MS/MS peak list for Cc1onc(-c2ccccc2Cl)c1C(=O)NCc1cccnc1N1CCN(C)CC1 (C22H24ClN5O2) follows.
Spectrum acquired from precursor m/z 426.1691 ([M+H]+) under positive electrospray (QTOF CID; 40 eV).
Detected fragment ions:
**intense (> 30 %)** 82.066	121.076	133.076	178.006	190.134
**moderate (5–30 %)** 98.084	109.076	147.092	159.092	162.103	175.111	178.134	220.016
**faint (≤ 5 %)** 70.065	92.050	369.113
CCS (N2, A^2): 192.5
